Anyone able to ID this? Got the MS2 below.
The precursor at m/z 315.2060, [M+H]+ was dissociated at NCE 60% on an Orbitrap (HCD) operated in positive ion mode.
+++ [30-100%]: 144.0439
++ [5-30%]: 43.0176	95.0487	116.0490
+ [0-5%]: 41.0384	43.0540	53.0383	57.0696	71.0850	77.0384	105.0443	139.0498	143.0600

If [M+H]+ is correct, the neutral compound is 315.2060 - 1.0073 = 314.1987 Da.
Neutral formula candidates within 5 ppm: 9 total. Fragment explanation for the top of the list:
C9H24F2N8O2 -1.0 ppm, 10%
C19H26N2O2 -2.2 ppm, 100%
C10H28FN6O2P -2.6 ppm, 11%
C12H23FN8O +2.7 ppm, 19%
Discriminating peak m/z 139.0498: C19H26N2O2 explains as C6H7N2O2+; C12H23FN8O has no candidate.
Final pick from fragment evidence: C19H26N2O2, at -2.2 ppm, RDBE 8.
Diagnostic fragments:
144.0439 C9H6NO+, loss of C10H21NO
116.0490 C8H6N+, loss of C11H21NO2
95.0487 C6H7O+, loss of C13H20N2O
43.0176 C2H3O+, loss of C17H24N2O
These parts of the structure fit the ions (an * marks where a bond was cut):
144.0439 *c1onc(-c2ccccc2)c1*
Formula C19H26N2O2 - structure c1(-c2ccccc2)noc(C)c1C(=O)NCC(CC)CCCC.
